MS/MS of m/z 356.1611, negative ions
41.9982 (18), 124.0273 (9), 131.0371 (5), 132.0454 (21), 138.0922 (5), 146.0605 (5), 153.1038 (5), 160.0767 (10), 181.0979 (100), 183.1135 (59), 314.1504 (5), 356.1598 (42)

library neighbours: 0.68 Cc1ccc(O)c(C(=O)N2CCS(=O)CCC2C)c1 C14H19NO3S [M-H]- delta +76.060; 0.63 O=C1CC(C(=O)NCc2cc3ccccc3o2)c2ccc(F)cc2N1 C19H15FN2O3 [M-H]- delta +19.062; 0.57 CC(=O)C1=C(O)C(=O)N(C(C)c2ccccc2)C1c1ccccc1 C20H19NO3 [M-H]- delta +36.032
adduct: [M-H]-
candidate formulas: C19H23N3O4 (-1.3 ppm), C13H24N7O3P (+1.5 ppm), C20H24FN3S (+2.5 ppm), C10H22F3N9S (+3.6 ppm), C13H29Cl2N5O2 (-4.1 ppm); 26 CHNOPSFCl formulas within 5 ppm
formula: C19H23N3O4
diagnostic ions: 41.9982 = cyanate
smiles: CC(=O)N1c2ccccc2C2(O)CC3C(=O)NC(CC(C)C)C(=O)N3C12
name: Protubonine A
instrument: Orbitrap ID-X
collision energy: NCE 20/30/60 merged
